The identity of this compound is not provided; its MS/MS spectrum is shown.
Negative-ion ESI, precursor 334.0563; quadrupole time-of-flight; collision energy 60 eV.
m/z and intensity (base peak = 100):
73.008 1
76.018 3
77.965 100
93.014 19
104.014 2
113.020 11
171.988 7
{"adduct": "[M-H]-", "neutral_mass": "335.0639", "precursor_ion": "C13H14F2NO5S-", "fragments": "113.020 C6H3F2-; 93.014 C6H2F-; 77.965 NO2S-", "formula": "C13H15F2NO5S", "rdbe": "6", "groups": "carboxylic acid, sulfonamide, benzene ring, aryl fluoride", "smiles": "O=C(O)C1(CNS(=O)(=O)c2c(F)cccc2F)CCOCC1", "name": "4-[(2,6-difluorobenzenesulfonamido)methyl]oxane-4-carboxylic acid"}
